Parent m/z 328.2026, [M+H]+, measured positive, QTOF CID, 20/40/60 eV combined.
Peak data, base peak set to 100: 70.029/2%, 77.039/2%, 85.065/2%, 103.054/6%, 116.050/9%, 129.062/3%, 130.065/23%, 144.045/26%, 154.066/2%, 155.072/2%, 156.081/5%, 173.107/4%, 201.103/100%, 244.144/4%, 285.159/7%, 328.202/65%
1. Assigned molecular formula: C19H25N3O2
2. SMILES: NCCCn1ccc2cc(C(=O)N3CCOCC34CCC4)ccc21
